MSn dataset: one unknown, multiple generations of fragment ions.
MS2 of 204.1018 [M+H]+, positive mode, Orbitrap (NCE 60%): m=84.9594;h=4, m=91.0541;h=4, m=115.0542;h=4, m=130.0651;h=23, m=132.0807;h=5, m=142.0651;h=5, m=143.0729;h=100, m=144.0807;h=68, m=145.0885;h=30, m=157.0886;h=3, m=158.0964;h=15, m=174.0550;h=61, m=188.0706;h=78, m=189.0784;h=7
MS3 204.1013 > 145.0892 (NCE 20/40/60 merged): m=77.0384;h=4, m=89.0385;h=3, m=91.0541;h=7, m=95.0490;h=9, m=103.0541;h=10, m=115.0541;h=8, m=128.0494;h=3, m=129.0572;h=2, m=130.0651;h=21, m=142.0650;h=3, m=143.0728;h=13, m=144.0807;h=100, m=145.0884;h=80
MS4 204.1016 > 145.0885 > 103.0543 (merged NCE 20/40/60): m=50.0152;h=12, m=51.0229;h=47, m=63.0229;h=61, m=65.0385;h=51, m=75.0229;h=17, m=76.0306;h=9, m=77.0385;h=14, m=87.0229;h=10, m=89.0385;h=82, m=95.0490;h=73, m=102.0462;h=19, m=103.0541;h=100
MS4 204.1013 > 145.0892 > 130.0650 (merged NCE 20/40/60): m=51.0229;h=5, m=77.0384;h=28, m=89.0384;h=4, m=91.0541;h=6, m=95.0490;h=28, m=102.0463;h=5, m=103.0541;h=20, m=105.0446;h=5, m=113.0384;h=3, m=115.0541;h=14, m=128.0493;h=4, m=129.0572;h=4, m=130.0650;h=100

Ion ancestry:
C12H14NO2+ -(C2H3O2)-> C10H11N+ -(C2H4N)-> C8H7+
C12H14NO2+ -(C2H3O2)-> C10H11N+ -(CH3)-> C9H8N+
Question: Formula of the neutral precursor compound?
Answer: C12H13NO2
Question: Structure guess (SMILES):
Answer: CC1=Nc2cccc(C(=O)O)c2C1(C)C
Question: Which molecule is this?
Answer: 2,3,3-trimethyl-3H-indole-4-carboxylic acid
